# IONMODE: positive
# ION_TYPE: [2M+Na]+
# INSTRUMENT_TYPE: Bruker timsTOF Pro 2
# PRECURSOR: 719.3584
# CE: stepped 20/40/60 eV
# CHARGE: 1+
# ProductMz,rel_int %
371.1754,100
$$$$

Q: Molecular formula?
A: C19H25FN2O3
